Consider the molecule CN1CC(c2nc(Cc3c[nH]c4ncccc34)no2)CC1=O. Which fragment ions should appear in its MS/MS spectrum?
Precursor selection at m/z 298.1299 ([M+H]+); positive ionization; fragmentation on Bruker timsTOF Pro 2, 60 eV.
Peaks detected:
strong (>30%): 104.050 131.061 [C8H7N2+]
medium (5-30%): 77.039 78.034 [C5H4N+] 118.053 [C7H6N2+] 133.064
weak (<5%): 98.061 [C5H8NO+] 146.072 [C8H8N3+] 156.056 158.072
Ion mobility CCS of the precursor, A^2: 167.5
